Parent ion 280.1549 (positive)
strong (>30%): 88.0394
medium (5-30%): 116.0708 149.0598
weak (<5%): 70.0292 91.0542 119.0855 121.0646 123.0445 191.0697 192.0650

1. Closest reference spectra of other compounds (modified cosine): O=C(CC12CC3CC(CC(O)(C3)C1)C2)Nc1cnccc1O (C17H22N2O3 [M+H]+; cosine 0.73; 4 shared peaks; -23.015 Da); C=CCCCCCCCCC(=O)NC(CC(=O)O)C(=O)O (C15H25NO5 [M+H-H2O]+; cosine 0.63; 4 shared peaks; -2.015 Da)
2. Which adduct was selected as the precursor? [M+H]+
3. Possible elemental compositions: C15H21NO4 (+2.0 ppm), C9H22N5O3P (+5.7 ppm), C16H22FNS (+6.9 ppm), C8H18FN7O3 (+7.6 ppm); 13 CHNOPSFCl formulas within 10 ppm
4. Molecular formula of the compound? C15H21NO4
5. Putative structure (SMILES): CCOC(=O)NCCOc1cccc2c1OC(C)(C)C2
6. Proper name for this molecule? ethyl N-{2-[(2,2-dimethyl-2,3-dihydro-1-benzofuran-7-yl)oxy]ethyl}carbamate
7. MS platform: Bruker timsTOF Pro 2
8. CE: 40 eV
9. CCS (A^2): 164.0
